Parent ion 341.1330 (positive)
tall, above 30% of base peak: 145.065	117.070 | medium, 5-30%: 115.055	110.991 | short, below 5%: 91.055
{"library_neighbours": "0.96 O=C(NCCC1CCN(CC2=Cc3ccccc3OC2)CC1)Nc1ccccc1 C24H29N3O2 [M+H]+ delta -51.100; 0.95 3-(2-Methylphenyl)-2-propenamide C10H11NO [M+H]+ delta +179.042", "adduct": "[M+H]+", "formula": "C19H20N2O2S", "precursor_ion": "C19H21N2O2S+", "fragments": "145.065 C10H9O+; 117.070 C9H9+; 115.055 C9H7+; 110.991 C5H3OS+; 91.055 C7H7+", "smiles": "O=C(c1cccs1)N1CCN(C(=O)c2cccc3c2CCC3)CC1", "name": "1-(2,3-dihydro-1H-indene-4-carbonyl)-4-(thiophene-2-carbonyl)piperazine", "instrument": "Bruker timsTOF Pro 2", "collision_energy": "40 eV", "ccs": "183.5"}
